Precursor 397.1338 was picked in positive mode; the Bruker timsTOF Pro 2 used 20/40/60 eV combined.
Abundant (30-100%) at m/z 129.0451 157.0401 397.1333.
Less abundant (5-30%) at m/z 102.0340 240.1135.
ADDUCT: [M+H]+
CANDIDATE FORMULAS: C13H26ClN6O2PS (+0.3 ppm), C20H20N4O3S (+2.3 ppm), C14H27F3O5S2 (+3.3 ppm), C14H22F2N4O5S (-3.5 ppm), C17H21F5N2OS (-7.5 ppm); 169 CHNOPSFCl formulas within 10 ppm
FORMULA: C20H20N4O3S
FRAGMENTS: 240.1135 C14H14N3O+, 157.0401 C9H5N2O+, 129.0451 C8H5N2+
SMILES: O=C(c1ccc2nccnc2c1)N1CCC(NS(=O)(=O)c2ccccc2)CC1
